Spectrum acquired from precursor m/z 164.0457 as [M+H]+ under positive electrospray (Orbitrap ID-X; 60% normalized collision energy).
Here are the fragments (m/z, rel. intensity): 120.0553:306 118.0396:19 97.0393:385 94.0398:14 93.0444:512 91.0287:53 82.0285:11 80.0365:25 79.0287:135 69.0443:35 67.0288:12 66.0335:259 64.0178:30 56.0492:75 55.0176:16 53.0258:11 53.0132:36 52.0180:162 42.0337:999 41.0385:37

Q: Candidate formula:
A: C7H5N3O2
Q: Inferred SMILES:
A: O=C(O)c1cnc2cccnn12
